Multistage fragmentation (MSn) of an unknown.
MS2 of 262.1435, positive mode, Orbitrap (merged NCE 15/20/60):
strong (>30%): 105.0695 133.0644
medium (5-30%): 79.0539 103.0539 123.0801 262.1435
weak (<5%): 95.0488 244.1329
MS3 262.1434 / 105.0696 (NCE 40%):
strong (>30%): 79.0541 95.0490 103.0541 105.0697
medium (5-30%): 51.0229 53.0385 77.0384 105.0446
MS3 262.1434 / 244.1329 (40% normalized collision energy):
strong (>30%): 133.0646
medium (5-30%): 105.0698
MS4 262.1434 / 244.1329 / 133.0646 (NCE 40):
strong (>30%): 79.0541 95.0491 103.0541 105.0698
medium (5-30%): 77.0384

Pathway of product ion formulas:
C15H20NO3+, minus C7H11NO3 gives C8H9+
C15H20NO3+, minus H2O gives C15H18NO2+, minus C6H9NO gives C9H9O+
So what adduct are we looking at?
[M+H]+
Assigned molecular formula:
C15H19NO3
Annotated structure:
Cc1cccc(C(=O)N2CCCCC2C(=O)O)c1C
Compound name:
1-(2,3-DIMETHYLBENZOYL)PIPERIDINE-2-CARBOXYLIC ACID
